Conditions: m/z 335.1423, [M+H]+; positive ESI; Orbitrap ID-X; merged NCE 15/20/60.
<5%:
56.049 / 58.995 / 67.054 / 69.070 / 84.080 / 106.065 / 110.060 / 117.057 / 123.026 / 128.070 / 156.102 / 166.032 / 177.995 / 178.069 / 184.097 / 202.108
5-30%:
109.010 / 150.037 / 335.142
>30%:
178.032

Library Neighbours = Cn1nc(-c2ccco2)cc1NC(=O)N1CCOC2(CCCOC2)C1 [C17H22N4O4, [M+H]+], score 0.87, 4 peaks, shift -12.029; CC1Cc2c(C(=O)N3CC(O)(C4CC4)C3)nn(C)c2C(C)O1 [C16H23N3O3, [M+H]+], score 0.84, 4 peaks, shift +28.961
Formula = C17H22N2O3S
Smiles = CCOC(=O)C1CCN(C(=O)c2cc3sc(C)cc3n2C)CC1
